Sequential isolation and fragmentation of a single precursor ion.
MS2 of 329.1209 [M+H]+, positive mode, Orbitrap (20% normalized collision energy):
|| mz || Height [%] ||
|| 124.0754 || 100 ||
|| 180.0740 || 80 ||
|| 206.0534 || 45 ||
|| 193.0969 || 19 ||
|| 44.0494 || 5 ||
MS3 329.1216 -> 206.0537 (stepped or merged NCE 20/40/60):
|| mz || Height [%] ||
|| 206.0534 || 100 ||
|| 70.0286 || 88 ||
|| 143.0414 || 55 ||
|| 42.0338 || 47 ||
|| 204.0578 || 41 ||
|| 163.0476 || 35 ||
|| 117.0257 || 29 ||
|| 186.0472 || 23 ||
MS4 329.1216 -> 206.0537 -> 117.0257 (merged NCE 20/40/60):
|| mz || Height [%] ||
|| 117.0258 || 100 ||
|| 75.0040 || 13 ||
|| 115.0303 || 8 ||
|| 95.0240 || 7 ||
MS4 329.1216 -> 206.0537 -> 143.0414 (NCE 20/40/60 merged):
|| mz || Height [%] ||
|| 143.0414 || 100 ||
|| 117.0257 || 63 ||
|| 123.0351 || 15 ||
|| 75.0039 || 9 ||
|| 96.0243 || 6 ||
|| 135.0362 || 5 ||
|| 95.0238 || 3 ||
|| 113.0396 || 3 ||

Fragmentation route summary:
C14H16F3N4O2+ -(C7H9NO)-> C7H7F3N3O+ -(C3H4FNO)-> C4H3F2N2+
C14H16F3N4O2+ -(C7H9NO)-> C7H7F3N3O+ -(CH2FNO)-> C6H5F2N2+
formula: C14H15F3N4O2
smiles: C(Cn1ccc(C(F)(F)F)n1)NC(=O)Nc1cccc(OC)c1
